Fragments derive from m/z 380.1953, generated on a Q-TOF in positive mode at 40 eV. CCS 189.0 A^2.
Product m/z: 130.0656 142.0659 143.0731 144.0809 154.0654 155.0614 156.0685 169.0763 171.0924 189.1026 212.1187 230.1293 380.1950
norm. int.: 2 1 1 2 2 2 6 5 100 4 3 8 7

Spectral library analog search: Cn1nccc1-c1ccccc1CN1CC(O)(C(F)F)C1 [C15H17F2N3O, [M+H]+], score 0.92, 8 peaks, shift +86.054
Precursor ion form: [M+H]+
Molecular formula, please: C20H24F3N3O
Parent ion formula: C20H25F3N3O+
Precursor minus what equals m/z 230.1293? C7H9F3
Structure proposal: CN(C)c1cc(C(=O)N(C)C2CCCCC2C(F)(F)F)nc2ccccc12
Molecule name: 4-(dimethylamino)-N-methyl-N-[(1S,2R)-2-(trifluoromethyl)cyclohexyl]quinoline-2-carboxamide
